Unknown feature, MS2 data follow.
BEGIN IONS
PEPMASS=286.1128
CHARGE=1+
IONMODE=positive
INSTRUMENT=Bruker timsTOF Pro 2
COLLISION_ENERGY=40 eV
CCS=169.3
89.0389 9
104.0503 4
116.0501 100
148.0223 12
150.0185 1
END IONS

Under [M+H]+, neutral M equals 286.1128 - 1.0073 = 285.1055 Da.
26 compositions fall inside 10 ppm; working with C14H15N5S (+2.5 ppm; RDBE 10).
Interpretation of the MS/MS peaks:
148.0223 C8H6NS+, loss of C6H10N4
116.0501 C8H6N+, loss of C6H10N4S
104.0503 C7H6N+, loss of C7H10N4S
89.0389 C7H5+, loss of C7H11N5S
Q: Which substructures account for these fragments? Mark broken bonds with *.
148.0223 *SCc1ccc(C#N)cc1
116.0501 *Cc1ccc(C#N)cc1
104.0503 *c1ccc(C#N)cc1
89.0389 *Cc1ccc(*)cc1
Taken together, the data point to N#Cc1ccc(CSc2nnnn2C2CCCC2)cc1 (C14H15N5S).
